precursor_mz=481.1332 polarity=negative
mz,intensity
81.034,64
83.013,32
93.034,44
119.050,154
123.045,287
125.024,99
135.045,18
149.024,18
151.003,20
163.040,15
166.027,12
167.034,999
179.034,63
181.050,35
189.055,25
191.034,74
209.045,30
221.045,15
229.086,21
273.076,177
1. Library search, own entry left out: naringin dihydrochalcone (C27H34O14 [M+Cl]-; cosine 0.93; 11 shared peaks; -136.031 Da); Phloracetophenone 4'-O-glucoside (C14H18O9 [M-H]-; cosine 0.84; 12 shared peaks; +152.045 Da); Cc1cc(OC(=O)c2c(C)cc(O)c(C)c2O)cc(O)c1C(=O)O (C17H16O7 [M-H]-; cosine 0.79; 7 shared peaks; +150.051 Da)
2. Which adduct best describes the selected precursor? [M+HCOO]-
3. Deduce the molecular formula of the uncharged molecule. C21H24O10
4. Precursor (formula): C22H25O12-
5. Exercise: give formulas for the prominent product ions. 273.076 C15H13O5-, 167.034 C8H7O4-, 125.024 C6H5O3-, 123.045 C7H7O2-, 119.050 C8H7O-
6. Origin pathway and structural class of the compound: Shikimates and Phenylpropanoids / Flavonoids
7. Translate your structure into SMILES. O=C(CCc1ccc(O)cc1)c1c(O)cc(OC2OC(CO)C(O)C(O)C2O)cc1O
8. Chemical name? Trilobatin
9. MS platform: Orbitrap ID-X
10. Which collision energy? 60% (normalized)
